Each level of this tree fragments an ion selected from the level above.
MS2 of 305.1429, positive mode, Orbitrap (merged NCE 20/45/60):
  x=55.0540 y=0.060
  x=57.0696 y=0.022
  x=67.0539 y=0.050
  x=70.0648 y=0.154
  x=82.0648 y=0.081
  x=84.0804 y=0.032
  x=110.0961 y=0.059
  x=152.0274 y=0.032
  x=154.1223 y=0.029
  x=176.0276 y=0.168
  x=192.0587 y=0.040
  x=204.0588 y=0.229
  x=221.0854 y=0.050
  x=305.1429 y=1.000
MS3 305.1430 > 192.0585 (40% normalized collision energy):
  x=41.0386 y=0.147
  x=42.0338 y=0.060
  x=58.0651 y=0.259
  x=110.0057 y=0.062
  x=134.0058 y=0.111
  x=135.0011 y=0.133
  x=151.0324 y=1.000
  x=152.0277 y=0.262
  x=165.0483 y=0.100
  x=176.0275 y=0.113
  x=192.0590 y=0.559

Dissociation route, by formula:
C15H21N4OS+ -(C6H11NO)-> C9H10N3S+
adduct	[M+H]+
formula	C15H20N4OS
smiles	c1nc(NC2CCN(C3CCOCC3)C2)c2sccc2n1
